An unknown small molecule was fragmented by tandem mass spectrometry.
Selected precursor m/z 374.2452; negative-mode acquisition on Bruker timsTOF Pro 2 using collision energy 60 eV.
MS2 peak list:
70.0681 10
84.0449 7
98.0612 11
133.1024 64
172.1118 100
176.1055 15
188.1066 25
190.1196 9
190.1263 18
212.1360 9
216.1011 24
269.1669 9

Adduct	[M-H]-
Neutral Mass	375.2522
Precursor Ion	C21H32N3O3-
Fragments	269.1669 C17H21N2O-, 216.1011 C13H14NO2-, 188.1066 C12H14NO-, 172.1118 C12H14N-, 133.1024 C10H13-, 98.0612 C5H8NO-, 84.0449 C4H6NO-, 70.0681 C4H8N-
Formula	C21H33N3O3
Rdbe	7
Groups	amide, tertiary amine, benzene ring, morpholine
Name	2-[(4-tert-butylphenyl)formamido]-N-[2-methyl-2-(morpholin-4-yl)propyl]acetamide
Smiles	CC(C)(C)c1ccc(C(=O)NCC(=O)NCC(C)(C)N2CCOCC2)cc1
